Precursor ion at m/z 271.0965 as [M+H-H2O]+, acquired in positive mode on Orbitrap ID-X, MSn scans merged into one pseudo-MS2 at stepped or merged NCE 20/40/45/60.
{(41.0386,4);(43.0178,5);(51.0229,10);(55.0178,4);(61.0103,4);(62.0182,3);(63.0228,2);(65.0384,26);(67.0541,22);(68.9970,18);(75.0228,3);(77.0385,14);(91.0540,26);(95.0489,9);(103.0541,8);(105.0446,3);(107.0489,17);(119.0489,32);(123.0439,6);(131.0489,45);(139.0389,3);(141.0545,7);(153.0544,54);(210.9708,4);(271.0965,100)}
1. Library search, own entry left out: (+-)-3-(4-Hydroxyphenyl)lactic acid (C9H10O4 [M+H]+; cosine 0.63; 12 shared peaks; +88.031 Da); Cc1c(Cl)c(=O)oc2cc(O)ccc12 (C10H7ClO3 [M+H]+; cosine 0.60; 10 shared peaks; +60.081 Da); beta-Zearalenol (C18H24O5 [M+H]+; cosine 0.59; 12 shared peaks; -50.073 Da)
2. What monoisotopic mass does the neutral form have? 288.0998
3. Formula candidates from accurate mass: C16H16O5 (+0.1 ppm), C9H22ClN2O4P (-2.7 ppm), C11H17ClN4O3 (+3.0 ppm), C11H19F3O3S (-3.2 ppm); 21 CHNOPSFCl formulas within 5 ppm
4. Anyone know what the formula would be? C16H16O5
5. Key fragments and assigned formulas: 153.0544 C8H9O3+; 131.0489 C9H7O+; 119.0489 C8H7O+; 91.0540 C7H7+; 65.0384 C5H5+
6. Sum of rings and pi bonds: 9
7. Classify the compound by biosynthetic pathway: Shikimates and Phenylpropanoids / Flavonoids / Chalcones
8. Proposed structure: Oc1ccc(C(=O)CCc2c(O)cc(O)cc2OC)cc1
9. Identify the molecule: Loureirin D
10. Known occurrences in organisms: Dracaena cochinchinensis
